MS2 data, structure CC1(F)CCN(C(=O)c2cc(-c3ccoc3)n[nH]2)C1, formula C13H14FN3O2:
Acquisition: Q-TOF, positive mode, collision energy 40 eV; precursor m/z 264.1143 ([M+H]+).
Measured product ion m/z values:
m/z             intensidad (%)  asignación
78.0351         3
84.0818         6               C5H10N+
104.0878        2               C5H11FN+
105.0459        8
106.0296        6
133.0405        40
134.0278        12
161.0350        100             C8H5N2O2+
Ion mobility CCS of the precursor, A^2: 156.9
